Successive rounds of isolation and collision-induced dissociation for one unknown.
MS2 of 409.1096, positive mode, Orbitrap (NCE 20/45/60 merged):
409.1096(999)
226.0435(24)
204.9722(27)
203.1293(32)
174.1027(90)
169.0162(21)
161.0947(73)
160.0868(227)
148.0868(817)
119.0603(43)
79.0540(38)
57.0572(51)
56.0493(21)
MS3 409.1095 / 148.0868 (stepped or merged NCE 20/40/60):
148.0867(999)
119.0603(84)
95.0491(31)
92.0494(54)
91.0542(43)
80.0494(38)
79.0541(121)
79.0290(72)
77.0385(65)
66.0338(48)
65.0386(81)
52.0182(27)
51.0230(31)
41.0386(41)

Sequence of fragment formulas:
C18H22ClN4O3S+, minus C10H12ClNO3S gives C8H10N3+
Adduct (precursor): [M+H]+. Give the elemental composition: C18H21ClN4O3S. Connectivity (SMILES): COc1ccc(S(=O)(=O)N(C)C2CN(c3ccc(C4CC4)nn3)C2)cc1Cl.
